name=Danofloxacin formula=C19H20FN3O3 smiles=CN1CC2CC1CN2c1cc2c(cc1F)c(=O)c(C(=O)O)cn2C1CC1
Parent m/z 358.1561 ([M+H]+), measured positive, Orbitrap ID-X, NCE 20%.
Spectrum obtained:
(96.0806, 11%)
(283.1242, 6%)
(314.1660, 40%)
(358.1555, 100%)
